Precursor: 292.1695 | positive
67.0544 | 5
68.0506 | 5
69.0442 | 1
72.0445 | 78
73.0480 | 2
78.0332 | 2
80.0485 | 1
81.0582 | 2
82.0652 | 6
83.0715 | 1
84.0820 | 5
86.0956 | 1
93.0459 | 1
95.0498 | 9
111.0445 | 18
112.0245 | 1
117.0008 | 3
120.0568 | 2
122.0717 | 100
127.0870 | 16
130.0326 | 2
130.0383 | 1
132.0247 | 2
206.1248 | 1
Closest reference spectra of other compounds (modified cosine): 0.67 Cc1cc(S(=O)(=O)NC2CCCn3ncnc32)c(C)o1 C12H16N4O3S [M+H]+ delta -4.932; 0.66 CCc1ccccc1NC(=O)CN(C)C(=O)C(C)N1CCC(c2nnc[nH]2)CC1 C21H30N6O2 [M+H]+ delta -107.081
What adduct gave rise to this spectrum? [M+H]+
Proposed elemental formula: C12H25N3O3S
Annotated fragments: 127.0870 C6H11N2O+, 122.0717 C6H8N3+, 72.0445 C3H6NO+
Diagnostic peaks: 84.0820 = tetrahydropyridinium (piperidine type)
What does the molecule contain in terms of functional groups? sulfonamide, urea, piperidine
Give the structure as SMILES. CC(C)CS(=O)(=O)N1CCC(NC(=O)N(C)C)CC1
Instrument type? Bruker timsTOF Pro 2
CE: 40 eV
Collision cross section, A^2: 164.2
